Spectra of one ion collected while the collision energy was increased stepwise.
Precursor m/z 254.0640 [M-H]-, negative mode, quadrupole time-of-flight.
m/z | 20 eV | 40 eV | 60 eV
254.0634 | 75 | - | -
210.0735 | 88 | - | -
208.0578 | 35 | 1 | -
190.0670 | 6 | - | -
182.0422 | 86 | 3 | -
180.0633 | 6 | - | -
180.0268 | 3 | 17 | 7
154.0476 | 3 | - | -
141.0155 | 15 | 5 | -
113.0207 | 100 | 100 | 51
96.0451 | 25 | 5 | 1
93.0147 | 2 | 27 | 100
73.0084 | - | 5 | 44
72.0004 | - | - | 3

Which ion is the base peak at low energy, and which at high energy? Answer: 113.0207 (C6H3F2-) and 93.0147 (C6H2F-), respectively.
1. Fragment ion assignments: 210.0735 C11H10F2NO-; 208.0578 C11H8F2NO-; 182.0422 C9H6F2NO-; 180.0268 C9H4F2NO-; 141.0155 C7H3F2O-; 113.0207 C6H3F2-; 96.0451 C5H6NO-; 93.0147 C6H2F-
2. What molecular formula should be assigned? C12H11F2NO3
3. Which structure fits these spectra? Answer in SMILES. O=C(O)C1CCCN1C(=O)c1ccc(F)c(F)c1
4. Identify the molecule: (2R)-1-(3,4-difluorobenzoyl)pyrrolidine-2-carboxylic acid
